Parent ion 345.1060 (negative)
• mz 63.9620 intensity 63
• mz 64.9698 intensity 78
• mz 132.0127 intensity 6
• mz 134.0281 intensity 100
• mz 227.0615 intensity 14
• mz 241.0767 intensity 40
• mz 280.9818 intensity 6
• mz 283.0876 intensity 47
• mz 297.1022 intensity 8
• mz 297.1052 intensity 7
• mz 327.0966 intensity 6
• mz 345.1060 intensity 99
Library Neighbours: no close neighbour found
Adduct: [M-H]-
Formula: C13H22N4O3S2
Fragments: 283.0876 C11H15N4O3S-, 241.0767 C9H13N4O2S-, 134.0281 C4H8NO2S-, 64.9698 HO2S-, 63.9620 O2S-
Rdbe: 5
Smiles: C(Nc1ccc(S(=O)(=O)NCC2CC2)nn1)C(C)(O)CSC
Instrument: Orbitrap ID-X
Collision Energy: stepped or merged NCE 20/30/60
